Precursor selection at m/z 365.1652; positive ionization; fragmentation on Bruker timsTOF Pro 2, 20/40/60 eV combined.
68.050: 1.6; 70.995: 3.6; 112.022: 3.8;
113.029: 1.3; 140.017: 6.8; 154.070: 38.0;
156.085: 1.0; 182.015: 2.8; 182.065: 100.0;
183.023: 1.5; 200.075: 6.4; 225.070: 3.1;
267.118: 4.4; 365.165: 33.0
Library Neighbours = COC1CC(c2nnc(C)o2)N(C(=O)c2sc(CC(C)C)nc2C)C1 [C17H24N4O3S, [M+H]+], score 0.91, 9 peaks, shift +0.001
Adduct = [M+H]+
Neutral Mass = 364.1569
Candidate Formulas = C14H22F6N2O2 (-1.7 ppm), C17H30ClO4P (+2.5 ppm), C17H24N4O3S (+2.8 ppm); 76 CHNOPSFCl formulas within 10 ppm
Formula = C17H24N4O3S
Fragments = 267.118 C13H19N2O2S+, 225.070 C10H13N2O2S+, 182.065 C9H12NOS+, 154.070 C8H12NS+, 140.017 C6H6NOS+, 112.022 C5H6NS+
Smiles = C(=O)(c1sc(CC(C)C)nc1C)N1CC(O)CC1c1nnc(CC)o1
